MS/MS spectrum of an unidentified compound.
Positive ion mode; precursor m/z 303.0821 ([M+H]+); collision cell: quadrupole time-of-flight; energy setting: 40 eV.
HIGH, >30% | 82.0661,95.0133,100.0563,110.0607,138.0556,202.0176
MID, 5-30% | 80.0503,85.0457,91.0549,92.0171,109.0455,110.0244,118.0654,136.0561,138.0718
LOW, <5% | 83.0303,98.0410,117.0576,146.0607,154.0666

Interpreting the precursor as [M+H]+ gives M = 303.0821 - 1.0073, i.e. 302.0748 Da.
Elemental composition C12H15FN2O4S (+3.9 ppm, RDBE 6), picked from 60 formulas within 10 ppm.
Identify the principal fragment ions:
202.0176 C7H8NO4S+, loss of C5H8FN
138.0718 C8H9FN+, loss of C4H7NO4S
100.0563 C5H7FN+, loss of C7H9NO4S
95.0133 C5H3O2+, loss of C7H13FN2O2S
82.0661 C5H8N+, loss of C7H8FNO4S
Fragment-to-structure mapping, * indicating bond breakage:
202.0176 *C(=O)c1ccc(S(=O)(=O)N(C)C)o1
100.0563 *N1CCC=C(F)C1
95.0133 *C(=O)c1ccc(*)o1
82.0661 *C1=CCCN(*)C1
So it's CN(C)S(=O)(=O)c1ccc(C(=O)N2CCC=C(F)C2)o1, which fits C12H15FN2O4S.
